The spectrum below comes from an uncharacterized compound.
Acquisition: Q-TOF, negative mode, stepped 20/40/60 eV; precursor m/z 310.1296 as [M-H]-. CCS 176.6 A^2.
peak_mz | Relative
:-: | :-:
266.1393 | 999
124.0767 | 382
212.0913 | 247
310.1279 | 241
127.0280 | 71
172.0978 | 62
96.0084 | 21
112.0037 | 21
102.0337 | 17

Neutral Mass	311.1369
Precursor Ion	C15H20NO6-
Fragments	266.1393 C14H20NO4-; 212.0913 C10H14NO4-; 172.0978 C8H14NO3-; 127.0280 C5H5NO3-; 124.0767 C7H10NO-
Neutral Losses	CO2 (carbon dioxide) to 266.1393
Formula	C15H21NO6
Rdbe	6
Groups	carboxylic acid; amide; furan
Smiles	Cc1oc(CN(C)C(=O)COCC2CCCO2)cc1C(=O)O
